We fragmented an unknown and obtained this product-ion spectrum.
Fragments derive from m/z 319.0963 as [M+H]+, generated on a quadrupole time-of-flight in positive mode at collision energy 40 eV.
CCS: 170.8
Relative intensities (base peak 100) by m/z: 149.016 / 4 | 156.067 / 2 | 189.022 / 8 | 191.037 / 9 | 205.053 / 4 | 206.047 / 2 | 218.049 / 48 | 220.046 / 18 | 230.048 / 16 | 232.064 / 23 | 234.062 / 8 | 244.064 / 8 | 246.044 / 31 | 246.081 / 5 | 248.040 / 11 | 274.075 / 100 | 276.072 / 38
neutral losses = CH3NO (formamide (or NH3 + CO)) to 274.075
formula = C15H15ClN4O2
smiles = NC(=O)C1CN(c2ccc(-c3ccccc3Cl)nn2)CCO1
